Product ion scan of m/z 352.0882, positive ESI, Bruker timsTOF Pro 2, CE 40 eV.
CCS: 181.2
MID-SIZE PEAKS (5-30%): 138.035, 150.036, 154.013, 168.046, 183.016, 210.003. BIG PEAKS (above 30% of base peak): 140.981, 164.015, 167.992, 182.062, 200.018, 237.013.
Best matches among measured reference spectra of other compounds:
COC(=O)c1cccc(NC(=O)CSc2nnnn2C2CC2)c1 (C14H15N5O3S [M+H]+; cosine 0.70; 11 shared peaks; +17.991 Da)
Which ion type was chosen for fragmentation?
[M+H]+
Which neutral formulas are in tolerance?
C14H14FN5O3S (+2.2 ppm), C22H13N3S (-6.0 ppm), C9H12F3N9OS (-8.1 ppm), C11H15F6N3OS (-8.8 ppm); 105 CHNOPSFCl formulas within 10 ppm
Identify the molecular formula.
C14H14FN5O3S
Formula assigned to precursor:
C14H15FN5O3S+
Identify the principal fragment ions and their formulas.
210.003 C9H5FNO2S+; 200.018 C8H7FNO2S+; 182.062 C9H9FNO2+; 164.015 C8H3FNO2+; 150.036 C8H5FNO+
Proposed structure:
COC(=O)c1cc(NC(=O)CSc2nnnn2C2CC2)ccc1F
